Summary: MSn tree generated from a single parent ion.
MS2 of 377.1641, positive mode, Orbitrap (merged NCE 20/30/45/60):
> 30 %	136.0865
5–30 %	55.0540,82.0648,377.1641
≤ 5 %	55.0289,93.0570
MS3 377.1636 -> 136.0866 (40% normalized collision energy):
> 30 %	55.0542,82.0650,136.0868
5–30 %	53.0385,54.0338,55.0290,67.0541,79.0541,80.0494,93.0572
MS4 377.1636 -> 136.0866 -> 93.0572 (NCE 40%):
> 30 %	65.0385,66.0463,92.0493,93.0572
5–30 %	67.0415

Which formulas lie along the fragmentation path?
C16H19F2N8O+ -(C9H9F2N5O)-> C7H10N3+ -(CH3N2)-> C6H7N+
Selected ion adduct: [M+H]+
Identify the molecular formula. C16H18F2N8O
SMILES: O=C(Nc1cnn(Cc2nnc3n2CCCC3)c1)c1ccnn1CC(F)F
